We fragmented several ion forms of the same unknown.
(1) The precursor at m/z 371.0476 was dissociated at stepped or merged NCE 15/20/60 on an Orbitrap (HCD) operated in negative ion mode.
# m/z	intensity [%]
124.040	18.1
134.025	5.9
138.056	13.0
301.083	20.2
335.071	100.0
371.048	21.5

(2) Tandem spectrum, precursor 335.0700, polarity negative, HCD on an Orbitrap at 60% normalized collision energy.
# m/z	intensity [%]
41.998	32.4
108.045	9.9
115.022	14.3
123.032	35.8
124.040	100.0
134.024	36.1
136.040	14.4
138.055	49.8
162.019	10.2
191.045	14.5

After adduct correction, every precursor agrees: 336.0782 from 371.0476 as [M+Cl]-, 336.0773 from 335.0700 as [M-H]-.
- What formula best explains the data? C15H16N2O5S
- Fragmentation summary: from the [M-H]- precursor, 138.055 C7H8NO2-, 134.024 C7H4NO2-, 124.040 C6H6NO2-, 123.032 C6H5NO2-, 41.998 CNO-
- Deduced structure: CC1SC(C)C(=O)N(CC(=O)Nc2ccc3c(c2)OCO3)C1=O
